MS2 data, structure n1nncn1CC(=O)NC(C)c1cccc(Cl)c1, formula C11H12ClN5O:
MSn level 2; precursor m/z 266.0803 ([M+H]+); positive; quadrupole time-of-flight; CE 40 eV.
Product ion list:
<mz_array>72.0564 77.0390 103.0550 137.0173 139.0321</mz_array>
<intensity_array>4 20 100 2 52</intensity_array>
<ann>"" "C6H5+" "C8H7+" "C8H6Cl+" "C8H8Cl+"</ann>
